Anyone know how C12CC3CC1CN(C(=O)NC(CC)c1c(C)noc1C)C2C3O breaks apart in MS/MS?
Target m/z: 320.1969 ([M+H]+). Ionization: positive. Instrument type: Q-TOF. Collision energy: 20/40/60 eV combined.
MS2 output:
above 30% of base peak:
93.070 [C7H9+]; 166.087 [C9H12NO2+]; 223.145 [C12H19N2O2+]
5-30%:
68.049 [C4H6N+]; 77.039 [C6H5+]; 91.054 [C7H7+]; 96.081 [C6H10N+]; 105.070 [C8H9+]; 122.097 [C8H12N+]; 138.092 [C8H12NO+]; 165.102 [C9H13N2O+]; 183.113 [C9H15N2O2+]; 205.135 [C12H17N2O+]
below 5%:
79.054 [C6H7+]
Collision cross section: 174.4
